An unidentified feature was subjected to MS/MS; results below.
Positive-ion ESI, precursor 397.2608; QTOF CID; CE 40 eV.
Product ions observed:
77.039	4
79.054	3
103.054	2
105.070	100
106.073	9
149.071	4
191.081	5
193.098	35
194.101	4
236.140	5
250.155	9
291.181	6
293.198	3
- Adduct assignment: [M+H]+
- Monoisotopic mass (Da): 396.2525
- Signature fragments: 77.039 = phenyl
- Predicted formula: C23H32N4O2
- Total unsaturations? 10
- SMILES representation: C1CN(Cc2ccccc2C)CCCN1C(=O)c1nn(C)c2c1CC(C)OC2C
